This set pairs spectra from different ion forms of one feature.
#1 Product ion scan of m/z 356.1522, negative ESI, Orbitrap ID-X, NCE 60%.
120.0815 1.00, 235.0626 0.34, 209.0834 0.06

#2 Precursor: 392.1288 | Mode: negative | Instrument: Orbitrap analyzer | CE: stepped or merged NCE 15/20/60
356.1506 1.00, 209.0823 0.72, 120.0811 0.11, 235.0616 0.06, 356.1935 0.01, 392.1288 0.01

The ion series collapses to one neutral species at 357.1595 from 356.1522 as [M-H]-; 357.1594 from 392.1288 as [M+Cl]-.
{"formula": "C21H19N5O", "fragments": "from the [M+Cl]- precursor, 356.1506 C21H18N5O-; 235.0616 C13H7N4O-; 209.0823 C12H9N4-; 120.0811 C8H10N-", "smiles": "Cc1ccc(NC(=O)Nc2c(-c3ccncc3)nc3ccccn23)cc1C", "name": "1-(3,4-DIMETHYLPHENYL)-3-[2-(PYRIDIN-4-YL)IMIDAZO[1,2-A]PYRIDIN-3-YL]UREA"}
